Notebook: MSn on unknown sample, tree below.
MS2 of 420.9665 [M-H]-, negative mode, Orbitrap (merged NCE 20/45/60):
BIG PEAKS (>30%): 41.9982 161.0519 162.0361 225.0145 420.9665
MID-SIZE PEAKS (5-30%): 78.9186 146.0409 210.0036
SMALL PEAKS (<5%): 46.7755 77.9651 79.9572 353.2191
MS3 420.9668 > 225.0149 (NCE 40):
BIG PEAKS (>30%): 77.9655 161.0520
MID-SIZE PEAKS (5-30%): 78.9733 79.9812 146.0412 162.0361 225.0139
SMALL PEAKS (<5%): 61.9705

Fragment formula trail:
C17H11BrFN2O3S- -(C8H5BrO)-> C9H6FN2O2S-
MolecularFormula: C17H12BrFN2O3S
Proposed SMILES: O=C(Cc1ccc(Br)cc1)NS(=O)(=O)c1ccc(F)c2ncccc12
